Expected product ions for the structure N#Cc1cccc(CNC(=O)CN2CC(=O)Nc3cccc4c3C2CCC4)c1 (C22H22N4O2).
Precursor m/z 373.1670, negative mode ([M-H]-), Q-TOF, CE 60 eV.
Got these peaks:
strong (above 30% of base peak): m/z 111.020
medium (5-30%): m/z 102.035,110.012,184.077,226.062
weak (below 5%): m/z 82.017,168.045,172.076,181.075,182.061
CCS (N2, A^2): 186.8
